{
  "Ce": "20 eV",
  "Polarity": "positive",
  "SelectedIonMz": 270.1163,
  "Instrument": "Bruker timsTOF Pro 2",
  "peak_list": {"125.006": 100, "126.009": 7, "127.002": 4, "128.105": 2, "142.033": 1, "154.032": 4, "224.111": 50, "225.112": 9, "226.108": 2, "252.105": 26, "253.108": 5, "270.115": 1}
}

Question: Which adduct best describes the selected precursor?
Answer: [M+H]+
Question: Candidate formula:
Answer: C13H19NO3S
Question: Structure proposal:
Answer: C(C)C(CC)(CNC(=O)c1sccc1C)C(=O)O
